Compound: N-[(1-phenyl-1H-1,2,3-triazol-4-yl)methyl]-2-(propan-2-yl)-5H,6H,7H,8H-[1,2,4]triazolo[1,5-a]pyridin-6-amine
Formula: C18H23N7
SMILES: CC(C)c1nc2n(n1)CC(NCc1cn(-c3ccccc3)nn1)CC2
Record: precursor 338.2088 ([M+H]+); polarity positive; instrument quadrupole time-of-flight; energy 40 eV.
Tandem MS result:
Less abundant, 5–30 % at m/z 68.0494 [C4H6N+], 97.0761, 106.0651, 122.0717 [C6H8N3+], 130.0656, 148.0873 [C8H10N3+], 149.0948 [C8H11N3+], 162.1030 [C9H12N3+], 174.1030 [C10H12N3+], 191.1296 [C10H15N4+], 217.1448 [C12H17N4+].
Abundant, > 30 % at m/z 164.1188 [C9H14N3+].
CCS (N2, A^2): 180.2
